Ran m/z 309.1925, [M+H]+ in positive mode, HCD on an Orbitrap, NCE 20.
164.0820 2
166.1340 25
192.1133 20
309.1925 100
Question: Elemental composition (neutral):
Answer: C15H24N4O3
Question: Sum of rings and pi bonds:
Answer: 6
Question: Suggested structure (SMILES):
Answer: Cn1cncc1C1CCN(C(=O)NCC2COCCO2)CC1
